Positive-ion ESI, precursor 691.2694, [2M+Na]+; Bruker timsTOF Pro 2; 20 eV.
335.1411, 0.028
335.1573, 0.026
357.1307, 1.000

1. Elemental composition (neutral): C17H17F3N4
